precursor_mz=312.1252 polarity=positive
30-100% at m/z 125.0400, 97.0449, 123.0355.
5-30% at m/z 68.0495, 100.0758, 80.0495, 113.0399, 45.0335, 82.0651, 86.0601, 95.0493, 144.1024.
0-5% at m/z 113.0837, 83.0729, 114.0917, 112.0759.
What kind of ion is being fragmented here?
[M+H]+
Formula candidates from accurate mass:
C13H23F2NOS2 (-3.2 ppm), C18H18ClN3 (-3.2 ppm), C15H18FNO5 (+3.3 ppm), C13H15F2N5O2 (-4.7 ppm), C11H17N7O2S (+4.8 ppm); 19 CHNOPSFCl formulas within 5 ppm
Based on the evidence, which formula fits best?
C15H18FNO5
Write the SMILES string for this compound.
COC(=O)C1CC(OC)CN1C(=O)COc1ccc(F)cc1
Instrument:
Orbitrap ID-X
Collision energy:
60% (normalized)
